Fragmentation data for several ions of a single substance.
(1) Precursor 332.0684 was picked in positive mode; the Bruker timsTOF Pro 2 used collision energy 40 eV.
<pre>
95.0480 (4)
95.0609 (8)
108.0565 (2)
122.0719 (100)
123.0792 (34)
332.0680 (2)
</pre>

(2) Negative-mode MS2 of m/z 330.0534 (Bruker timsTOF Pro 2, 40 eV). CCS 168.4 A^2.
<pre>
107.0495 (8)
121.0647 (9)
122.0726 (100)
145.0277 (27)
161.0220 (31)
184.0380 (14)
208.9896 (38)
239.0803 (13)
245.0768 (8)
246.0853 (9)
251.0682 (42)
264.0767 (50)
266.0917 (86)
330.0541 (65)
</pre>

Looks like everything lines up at 331.0611 from 332.0684 as [M+H]+; 331.0607 from 330.0534 as [M-H]- neutral.
Suggest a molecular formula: C13H12F3N3O2S. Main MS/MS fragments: from the [M+H]+ precursor, 95.0609 C5H7N2+. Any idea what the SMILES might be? CCc1ncc(NS(=O)(=O)c2cccc(C(F)(F)F)c2)cn1.
